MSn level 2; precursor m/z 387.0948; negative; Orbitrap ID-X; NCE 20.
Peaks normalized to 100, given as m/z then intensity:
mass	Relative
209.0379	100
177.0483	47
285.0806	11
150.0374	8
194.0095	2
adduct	[M-H]-
formula	C18H20N4O2S2
smiles	CCC(Sc1nc(=O)cc(C)[nH]1)C(=O)Nc1sc2c(c1C#N)CCCC2
